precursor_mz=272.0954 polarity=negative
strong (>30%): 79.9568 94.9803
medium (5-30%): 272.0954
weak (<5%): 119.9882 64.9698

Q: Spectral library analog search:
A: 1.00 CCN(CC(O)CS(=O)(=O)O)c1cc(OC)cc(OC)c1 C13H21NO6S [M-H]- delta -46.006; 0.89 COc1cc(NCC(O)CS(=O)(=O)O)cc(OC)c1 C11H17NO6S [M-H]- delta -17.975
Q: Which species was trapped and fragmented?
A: [M-H]-
Q: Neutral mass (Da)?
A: 273.1035
Q: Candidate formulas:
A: C9H17F2NO6 (+1.0 ppm), C13H20FNS2 (+2.0 ppm), C12H19NO4S (-2.9 ppm), C10H13F2N5O2 (-3.9 ppm); 9 CHNOPSFCl formulas within 5 ppm
Q: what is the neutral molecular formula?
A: C12H19NO4S
Q: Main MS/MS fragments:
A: 119.9882 C3H4O3S-, 94.9803 CH3O3S-, 79.9568 O3S-
Q: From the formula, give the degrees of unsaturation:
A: 4
Q: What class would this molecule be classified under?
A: Benzenoids > Benzene and substituted derivatives > Toluenes
Q: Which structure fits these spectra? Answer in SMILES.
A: CCN(CC(O)CS(=O)(=O)O)c1cccc(C)c1
Q: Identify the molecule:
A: N-Ethyl-N-(2-hydroxy-3-sulfopropyl)-3-toluidine
Q: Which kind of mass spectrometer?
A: Orbitrap ID-X
Q: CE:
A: NCE 45
